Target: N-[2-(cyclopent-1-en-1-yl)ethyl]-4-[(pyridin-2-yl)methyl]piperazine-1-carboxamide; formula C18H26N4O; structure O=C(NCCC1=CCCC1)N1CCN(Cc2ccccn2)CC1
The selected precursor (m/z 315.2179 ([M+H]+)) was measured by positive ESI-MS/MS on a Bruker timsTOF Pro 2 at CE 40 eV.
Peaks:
m/e | Abund
---: | ---:
70.0653 | 5
84.0687 | 5
92.0498 | 17
94.0649 | 4
95.0858 | 4
99.0919 | 30
110.0351 | 8
112.0759 | 6
118.0651 | 4
121.0766 | 8
129.1020 | 4
134.0840 | 6
135.0922 | 45
176.1187 | 9
178.1344 | 100
204.1128 | 8
